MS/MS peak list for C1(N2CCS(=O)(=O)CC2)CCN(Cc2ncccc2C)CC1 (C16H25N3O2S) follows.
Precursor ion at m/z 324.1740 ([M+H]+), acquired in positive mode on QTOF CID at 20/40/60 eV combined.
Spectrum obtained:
(77.039 3) C6H5+,
(79.055 4) C6H7+,
(106.066 38) C7H8N+,
(135.092 16) C8H11N2+,
(146.097 3) C10H12N+,
(147.093 3) C9H11N2+,
(158.097 6) C11H12N+,
(189.140 77) C12H17N2+,
(324.175 100) C16H26N3O2S+
Ion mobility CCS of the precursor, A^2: 180.3
